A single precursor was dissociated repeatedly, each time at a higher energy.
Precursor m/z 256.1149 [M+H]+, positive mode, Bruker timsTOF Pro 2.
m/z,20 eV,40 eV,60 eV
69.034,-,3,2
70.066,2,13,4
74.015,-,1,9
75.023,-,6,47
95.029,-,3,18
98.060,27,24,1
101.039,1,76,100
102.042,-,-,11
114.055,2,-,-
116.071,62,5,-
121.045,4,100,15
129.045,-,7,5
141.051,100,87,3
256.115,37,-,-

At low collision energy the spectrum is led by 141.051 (C8H7F2+); at high energy, 101.039 (C8H5+) takes over.
Give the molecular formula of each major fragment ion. 141.051 C8H7F2+; 121.045 C8H6F+; 116.071 C5H10NO2+; 101.039 C8H5+; 98.060 C5H8NO+; 95.029 C6H4F+; 75.023 C6H3+; 70.066 C4H8N+
Formula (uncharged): C13H15F2NO2
Translate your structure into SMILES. CC(c1cc(F)ccc1F)N1CCC(C(=O)O)C1
Which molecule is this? 1-[1-(2,5-difluorophenyl)ethyl]pyrrolidine-3-carboxylic acid
